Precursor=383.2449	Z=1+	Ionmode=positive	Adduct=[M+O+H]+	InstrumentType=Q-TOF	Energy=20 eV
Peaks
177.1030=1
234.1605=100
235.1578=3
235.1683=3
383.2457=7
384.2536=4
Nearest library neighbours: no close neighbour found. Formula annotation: C22H30N4O. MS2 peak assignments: 234.1605 C13H20N3O+. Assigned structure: C1(n2ncc(C(=O)NCC(C)N3CCc4ccccc4C3)c2C)CCCC1.
